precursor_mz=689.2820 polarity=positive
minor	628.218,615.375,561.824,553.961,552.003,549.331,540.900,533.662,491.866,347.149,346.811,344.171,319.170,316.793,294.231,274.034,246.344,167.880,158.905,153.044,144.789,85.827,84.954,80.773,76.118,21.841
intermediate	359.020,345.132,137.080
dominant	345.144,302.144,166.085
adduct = [2M+H]+
neutral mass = 344.1372
formula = C18H20N2O5
precursor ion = C36H41N4O10+
groups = carboxylic acid, amide, benzene ring
smiles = C1COCCC1(NC(=O)c1cccc(CC(=O)O)c1)c1cc(C)no1
instrument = Bruker timsTOF Pro 2
collision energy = stepped 20/40/60 eV
ccs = 233.5
